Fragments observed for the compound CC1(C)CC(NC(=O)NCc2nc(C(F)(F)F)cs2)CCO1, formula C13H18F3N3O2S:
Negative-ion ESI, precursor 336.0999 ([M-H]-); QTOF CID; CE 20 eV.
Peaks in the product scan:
**INTENSE [>30%]** 293.0953 [C12H16F3N2OS-] 336.1009 [C13H17F3N3O2S-] 151.9787 [C4HF3NS-]
**MODERATE [5-30%]** 316.0939 [C13H16F2N3O2S-]
**FAINT [<5%]** 296.0875 [C13H15FN3O2S-] 183.1144 [C9H15N2O2-] 133.9878 [C4H2F2NS-]
